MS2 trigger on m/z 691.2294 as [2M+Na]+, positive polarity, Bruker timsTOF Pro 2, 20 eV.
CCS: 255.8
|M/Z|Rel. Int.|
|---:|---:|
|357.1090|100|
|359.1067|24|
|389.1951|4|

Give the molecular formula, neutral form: C16H19ClN4O2
Annotate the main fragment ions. 357.1090 C16H19ClN4NaO2+
